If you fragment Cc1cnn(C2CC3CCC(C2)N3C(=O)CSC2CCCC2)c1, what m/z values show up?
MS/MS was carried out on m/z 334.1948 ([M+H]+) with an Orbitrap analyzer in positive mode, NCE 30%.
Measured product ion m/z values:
110.0962:100[C7H12N+] 184.0791:10[C9H14NOS+] 192.1496:32[C11H18N3+] 252.1419:10[C14H22NOS+] 266.1324:13[C13H20N3OS+] 334.1941:19[C18H28N3OS+]
